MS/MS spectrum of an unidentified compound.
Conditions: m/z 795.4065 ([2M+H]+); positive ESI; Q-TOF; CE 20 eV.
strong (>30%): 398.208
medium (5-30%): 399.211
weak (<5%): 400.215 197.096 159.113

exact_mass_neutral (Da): 397.2002
Molecular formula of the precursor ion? C44H55N6O8+
Top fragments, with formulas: 398.208 C22H28N3O4+
Give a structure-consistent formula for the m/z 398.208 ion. C22H28N3O4+
What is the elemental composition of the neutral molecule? C22H27N3O4
What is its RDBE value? 11
Which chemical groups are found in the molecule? amide; alcohol; methoxy; urea; benzene ring; pyrrolidine
Deduced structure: CNC(=O)CC1CN(C(=O)NCc2ccc(-c3cccc(OC)c3)cc2)CC1O
